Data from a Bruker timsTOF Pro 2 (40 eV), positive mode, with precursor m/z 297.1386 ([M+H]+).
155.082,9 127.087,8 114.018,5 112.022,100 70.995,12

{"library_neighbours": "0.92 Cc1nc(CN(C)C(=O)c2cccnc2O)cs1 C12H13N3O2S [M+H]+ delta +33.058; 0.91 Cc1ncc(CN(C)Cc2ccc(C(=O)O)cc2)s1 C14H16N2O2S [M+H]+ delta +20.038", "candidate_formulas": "C13H20N4O2S (+2.1 ppm), C18H17FN2O (-3.9 ppm), C10H18F2N4O4 (+5.8 ppm); 26 CHNOPSFCl formulas within 10 ppm", "formula": "C13H20N4O2S", "fragments": "155.082 C7H11N2O2+, 127.087 C6H11N2O+, 112.022 C5H6NS+", "smiles": "Cc1ncc(CN(C)CCN2C(=O)NC(C)(C)C2=O)s1"}
